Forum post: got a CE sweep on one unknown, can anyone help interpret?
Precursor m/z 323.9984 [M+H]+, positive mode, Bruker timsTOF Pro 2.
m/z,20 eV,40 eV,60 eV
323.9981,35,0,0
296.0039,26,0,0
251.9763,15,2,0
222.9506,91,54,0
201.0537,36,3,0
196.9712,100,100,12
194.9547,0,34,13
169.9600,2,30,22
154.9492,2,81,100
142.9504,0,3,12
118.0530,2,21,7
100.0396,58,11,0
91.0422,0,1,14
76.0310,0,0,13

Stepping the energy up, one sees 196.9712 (C7H6BrN2+) lose its lead to 154.9492 (C6H4Br+).
fragments: 296.0039 C11H11BrN3O2+; 251.9763 C9H7BrN3O+; 222.9506 C8H4BrN2O+; 196.9712 C7H6BrN2+; 194.9547 C7H4BrN2+; 154.9492 C6H4Br+; 118.0530 C7H6N2+; 100.0396 C4H6NO2+
formula: C12H10BrN3O3
smiles: N1C(=O)OCCC1c1nc(-c2ccc(Br)cc2)no1
